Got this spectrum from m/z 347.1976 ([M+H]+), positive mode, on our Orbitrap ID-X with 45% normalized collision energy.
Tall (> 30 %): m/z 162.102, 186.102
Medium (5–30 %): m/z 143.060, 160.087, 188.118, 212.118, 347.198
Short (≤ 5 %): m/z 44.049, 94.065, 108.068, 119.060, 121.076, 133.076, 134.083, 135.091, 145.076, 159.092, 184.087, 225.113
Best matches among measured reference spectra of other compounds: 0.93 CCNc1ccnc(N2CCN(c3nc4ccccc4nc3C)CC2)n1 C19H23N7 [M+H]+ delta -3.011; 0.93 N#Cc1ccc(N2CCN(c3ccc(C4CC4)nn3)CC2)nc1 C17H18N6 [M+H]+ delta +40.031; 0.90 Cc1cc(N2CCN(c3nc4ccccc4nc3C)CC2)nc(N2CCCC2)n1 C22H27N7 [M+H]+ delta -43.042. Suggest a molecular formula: C20H22N6. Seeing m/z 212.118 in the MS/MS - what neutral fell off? C7H9N3. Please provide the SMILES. c1ccc2nc(N3CCN(c4ccc(C5CC5)nn4)CC3)c(C)nc2c1.
